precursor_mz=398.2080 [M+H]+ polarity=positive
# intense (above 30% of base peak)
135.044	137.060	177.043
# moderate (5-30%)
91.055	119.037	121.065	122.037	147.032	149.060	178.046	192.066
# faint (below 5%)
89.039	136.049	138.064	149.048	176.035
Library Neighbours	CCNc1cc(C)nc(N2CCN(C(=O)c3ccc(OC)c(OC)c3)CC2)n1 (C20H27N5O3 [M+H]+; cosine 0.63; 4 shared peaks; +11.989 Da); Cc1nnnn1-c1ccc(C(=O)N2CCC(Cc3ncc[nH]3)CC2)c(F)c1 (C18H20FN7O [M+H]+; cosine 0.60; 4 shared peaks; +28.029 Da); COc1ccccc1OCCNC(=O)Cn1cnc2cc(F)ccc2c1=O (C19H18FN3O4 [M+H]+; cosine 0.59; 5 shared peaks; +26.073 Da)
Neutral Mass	397.2002
Candidate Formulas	C16H33Cl2N5O2 (-1.0 ppm), C22H27N3O4 (+1.4 ppm), C14H31N5O6S (+3.1 ppm), C17H30ClF6N (+9.1 ppm); 71 CHNOPSFCl formulas within 10 ppm
Formula	C22H27N3O4
Precursor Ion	C22H28N3O4+
Fragments	192.066 C10H10NO3+, 149.060 C9H9O2+, 147.032 C8H5NO2+, 137.060 C8H9O2+, 135.044 C8H7O2+, 121.065 C8H9O+, 119.037 C7H5NO+, 91.055 C7H7+
Smiles	COc1cc(CNC(=O)N2CC(C)(C)C2c2ccccc2)ccc1OCC(N)=O
Instrument	Bruker timsTOF Pro 2
Collision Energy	60 eV
Ccs	194.4
